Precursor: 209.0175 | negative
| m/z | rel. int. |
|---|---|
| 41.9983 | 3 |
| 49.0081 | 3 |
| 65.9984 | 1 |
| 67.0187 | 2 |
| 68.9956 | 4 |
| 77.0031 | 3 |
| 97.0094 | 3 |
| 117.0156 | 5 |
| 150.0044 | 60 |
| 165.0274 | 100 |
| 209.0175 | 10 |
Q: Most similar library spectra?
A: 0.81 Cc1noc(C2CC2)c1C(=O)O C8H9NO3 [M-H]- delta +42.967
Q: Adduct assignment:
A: [M-H]-
Q: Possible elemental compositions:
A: C11H8ClFO (0.0 ppm), C10H8FO2P (+0.9 ppm), C6H5F3N2O3 (-2.1 ppm), C9H4F2N2O2 (+3.3 ppm); 6 CHNOPSFCl formulas within 5 ppm
Q: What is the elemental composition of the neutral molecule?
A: C6H5F3N2O3
Q: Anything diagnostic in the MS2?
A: 41.9983 = cyanate
Q: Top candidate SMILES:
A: O=C(O)CN1N=C(C(F)(F)F)CC1=O
Q: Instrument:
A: Orbitrap ID-X, MSn scans merged into one pseudo-MS2
Q: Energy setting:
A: NCE 20/30/40/60 merged
